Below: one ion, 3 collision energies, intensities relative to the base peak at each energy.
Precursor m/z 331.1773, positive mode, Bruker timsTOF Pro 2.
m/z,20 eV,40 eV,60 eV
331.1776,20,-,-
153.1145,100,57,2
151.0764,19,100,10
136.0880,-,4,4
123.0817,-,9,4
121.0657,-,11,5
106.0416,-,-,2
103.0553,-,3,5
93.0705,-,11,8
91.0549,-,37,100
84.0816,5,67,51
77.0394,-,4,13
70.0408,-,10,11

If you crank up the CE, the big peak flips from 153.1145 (C7H13N4+) to 91.0549 (C7H7+).
In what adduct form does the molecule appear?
[M+H]+
Q: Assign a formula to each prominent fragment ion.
153.1145 C7H13N4+; 151.0764 C9H11O2+; 121.0657 C8H9O+; 93.0705 C7H9+; 91.0549 C7H7+; 84.0816 C5H10N+; 77.0394 C6H5+; 70.0408 C2H4N3+
Anyone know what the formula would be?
C17H22N4O3
Give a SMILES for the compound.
COc1cccc(OC)c1CC(=O)N1CCCCC1c1nc[nH]n1
